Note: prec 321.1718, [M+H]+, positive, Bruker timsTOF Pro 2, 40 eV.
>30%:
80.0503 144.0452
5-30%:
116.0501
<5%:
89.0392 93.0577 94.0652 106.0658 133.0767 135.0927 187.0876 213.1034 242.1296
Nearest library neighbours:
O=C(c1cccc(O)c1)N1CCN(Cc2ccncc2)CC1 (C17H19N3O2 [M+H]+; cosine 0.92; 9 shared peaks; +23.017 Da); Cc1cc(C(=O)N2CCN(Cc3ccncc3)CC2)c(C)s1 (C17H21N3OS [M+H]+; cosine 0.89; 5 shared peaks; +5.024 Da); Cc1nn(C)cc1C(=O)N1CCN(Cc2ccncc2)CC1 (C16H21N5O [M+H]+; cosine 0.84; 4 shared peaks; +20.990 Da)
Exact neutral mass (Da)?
320.1637
Formula:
C19H20N4O
Fragment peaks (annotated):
213.1034 C13H13N2O+; 187.0876 C11H11N2O+; 144.0452 C9H6NO+; 116.0501 C8H6N+; 80.0503 C5H6N+
Please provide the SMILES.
Cc1cc(C#N)ccc1C(=O)N1CCN(Cc2ccncc2)CC1
